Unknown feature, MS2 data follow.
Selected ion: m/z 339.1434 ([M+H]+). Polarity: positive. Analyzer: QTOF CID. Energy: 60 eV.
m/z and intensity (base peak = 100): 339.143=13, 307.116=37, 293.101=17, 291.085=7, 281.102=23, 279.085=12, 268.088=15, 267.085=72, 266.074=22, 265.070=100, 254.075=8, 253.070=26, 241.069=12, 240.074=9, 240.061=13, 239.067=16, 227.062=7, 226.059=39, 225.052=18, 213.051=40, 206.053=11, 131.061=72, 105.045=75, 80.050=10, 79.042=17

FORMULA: C16H17F3N4O
SMILES: CC1CC(CO)CN1c1cc(C(F)(F)F)nc(-c2ccncc2)n1
NAME: {5-methyl-1-[2-(pyridin-4-yl)-6-(trifluoromethyl)pyrimidin-4-yl]pyrrolidin-3-yl}methanol
